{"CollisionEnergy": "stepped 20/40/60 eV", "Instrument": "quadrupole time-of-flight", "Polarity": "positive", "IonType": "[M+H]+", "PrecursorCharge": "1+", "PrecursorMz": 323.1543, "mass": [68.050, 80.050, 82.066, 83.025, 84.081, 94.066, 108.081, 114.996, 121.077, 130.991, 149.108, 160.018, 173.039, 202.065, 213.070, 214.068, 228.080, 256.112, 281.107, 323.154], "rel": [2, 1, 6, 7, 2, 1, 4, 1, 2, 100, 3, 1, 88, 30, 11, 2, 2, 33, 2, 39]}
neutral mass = 322.1463
precursor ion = C15H23N4O2S+
fragments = 256.112 C11H18N3O2S+, 213.070 C9H13N2O2S+, 202.065 C7H12N3O2S+, 130.991 C3H3N2O2S+, 82.066 C5H8N+
formula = C15H22N4O2S
rdbe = 7
groups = sulfonamide; piperidine; pyrazole
smiles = CC(C)n1cc(S(=O)(=O)N2CCC(n3cccc3)CC2)cn1
